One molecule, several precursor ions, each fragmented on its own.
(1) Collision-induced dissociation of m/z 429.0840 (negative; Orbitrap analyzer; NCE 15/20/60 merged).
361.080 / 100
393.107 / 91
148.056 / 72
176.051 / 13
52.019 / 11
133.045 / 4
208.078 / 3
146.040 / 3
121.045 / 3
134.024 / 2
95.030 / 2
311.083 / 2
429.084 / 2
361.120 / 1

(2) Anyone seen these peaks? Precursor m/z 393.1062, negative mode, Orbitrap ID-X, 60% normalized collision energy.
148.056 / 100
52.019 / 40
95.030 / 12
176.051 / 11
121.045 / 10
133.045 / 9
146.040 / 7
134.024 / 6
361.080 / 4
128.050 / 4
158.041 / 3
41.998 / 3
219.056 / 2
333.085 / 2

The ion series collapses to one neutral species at 394.1146 from 429.0840 as [M+Cl]-, 394.1135 from 393.1062 as [M-H]-.
{"formula": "C19H17F3N2O4", "fragments": "from the [M+Cl]- precursor, 393.107 C19H16F3N2O4-; 361.080 C18H12F3N2O3-; 148.056 C9H7FN-; 133.045 C9H6F-; 52.019 C3H2N-", "smiles": "c1cc(F)cc2c1CCN(C(=O)OC)C2C(=O)Nc1cccc(OC(F)F)c1"}
